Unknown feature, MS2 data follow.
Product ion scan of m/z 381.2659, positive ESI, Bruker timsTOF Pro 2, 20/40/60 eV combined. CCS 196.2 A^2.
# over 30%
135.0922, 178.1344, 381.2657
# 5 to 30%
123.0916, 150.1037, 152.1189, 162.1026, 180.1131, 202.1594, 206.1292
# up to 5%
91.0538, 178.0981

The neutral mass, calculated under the [M+H]+ assumption, is 381.2659 - 1.0073 = 380.2586 Da.
With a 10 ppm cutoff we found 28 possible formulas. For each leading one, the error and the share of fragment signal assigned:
C20H33FN4O2 -0.3 ppm, 100%
C23H32N4O +2.7 ppm, 100%
C20H36N4OS -6.2 ppm, 100%
C16H29FN10 +6.7 ppm, 86%
Result: C23H32N4O (+2.7 ppm, RDBE 10). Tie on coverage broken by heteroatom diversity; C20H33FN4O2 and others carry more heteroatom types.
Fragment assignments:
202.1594 C14H20N+, loss of C9H13N3O
180.1131 C9H14N3O+, loss of C14H19N
178.1344 C10H16N3+, loss of C13H17NO
152.1189 C8H14N3+, loss of C15H19NO
150.1037 C8H12N3+, loss of C15H21NO
135.0922 C8H11N2+, loss of C15H22N2O
123.0916 C7H11N2+, loss of C16H22N2O
Best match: 2-(4-benzylpiperidin-1-yl)-N-({5H,6H,7H,8H-imidazo[1,2-a]pyridin-3-yl}methyl)propanamide (C23H32N4O), SMILES CC(C(=O)NCc1cnc2n1CCCC2)N1CCC(Cc2ccccc2)CC1
Stereochemical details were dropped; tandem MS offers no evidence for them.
